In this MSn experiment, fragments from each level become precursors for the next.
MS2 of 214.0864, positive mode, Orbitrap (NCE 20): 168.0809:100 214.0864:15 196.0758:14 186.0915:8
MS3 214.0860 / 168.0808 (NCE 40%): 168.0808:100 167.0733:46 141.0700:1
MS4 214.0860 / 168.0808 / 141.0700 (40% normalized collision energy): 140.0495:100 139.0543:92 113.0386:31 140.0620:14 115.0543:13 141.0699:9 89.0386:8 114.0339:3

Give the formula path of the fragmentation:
C13H12NO2+, minus CH2O2 gives C12H10N+, minus CHN gives C11H9+
1. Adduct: [M+H]+
2. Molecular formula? C13H11NO2
3. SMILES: O=C(O)c1nc2ccccc2cc1C1CC1
4. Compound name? 3-Cyclopropylquinoline-2-carboxylic acid
